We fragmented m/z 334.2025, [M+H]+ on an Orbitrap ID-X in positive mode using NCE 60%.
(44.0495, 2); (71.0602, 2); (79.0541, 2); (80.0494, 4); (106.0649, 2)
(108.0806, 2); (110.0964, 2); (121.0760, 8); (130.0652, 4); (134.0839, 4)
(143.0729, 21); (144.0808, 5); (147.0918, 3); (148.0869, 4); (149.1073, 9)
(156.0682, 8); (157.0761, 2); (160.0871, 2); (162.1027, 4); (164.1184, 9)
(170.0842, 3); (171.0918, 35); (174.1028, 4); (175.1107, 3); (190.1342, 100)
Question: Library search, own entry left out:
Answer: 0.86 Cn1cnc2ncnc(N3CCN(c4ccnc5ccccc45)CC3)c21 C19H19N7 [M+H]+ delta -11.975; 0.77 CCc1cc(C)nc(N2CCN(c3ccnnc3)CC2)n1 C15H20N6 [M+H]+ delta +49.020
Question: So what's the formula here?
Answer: C20H23N5
Question: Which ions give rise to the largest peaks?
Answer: 190.1342 C11H16N3+; 171.0918 C11H11N2+; 164.1184 C9H14N3+; 156.0682 C10H8N2+; 149.1073 C9H13N2+
Question: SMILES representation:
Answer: Cc1nc(C)c(C)c(N2CCN(c3ccnc4ccccc34)CC2)n1
